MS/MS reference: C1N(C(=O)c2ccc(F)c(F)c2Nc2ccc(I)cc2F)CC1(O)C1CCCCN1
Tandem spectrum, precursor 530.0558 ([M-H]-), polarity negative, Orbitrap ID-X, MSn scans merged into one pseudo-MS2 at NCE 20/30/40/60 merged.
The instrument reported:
126.9047	100
167.0185	2
235.9370	32
273.1035	2
293.1095	12
384.9637	22
404.9699	13
530.0535	15
